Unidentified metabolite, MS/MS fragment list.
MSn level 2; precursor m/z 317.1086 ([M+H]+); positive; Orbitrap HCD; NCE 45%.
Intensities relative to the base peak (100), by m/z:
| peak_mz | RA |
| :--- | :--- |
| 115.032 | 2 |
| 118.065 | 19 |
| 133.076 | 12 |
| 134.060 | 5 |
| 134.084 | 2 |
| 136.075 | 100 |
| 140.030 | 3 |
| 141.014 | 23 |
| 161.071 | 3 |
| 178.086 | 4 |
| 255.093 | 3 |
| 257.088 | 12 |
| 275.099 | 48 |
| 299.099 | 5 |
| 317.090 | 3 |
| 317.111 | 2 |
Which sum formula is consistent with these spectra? C17H14F2N2O2. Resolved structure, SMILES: CC(=O)N1CCc2ccc(NC(=O)c3c(F)cccc3F)cc21.
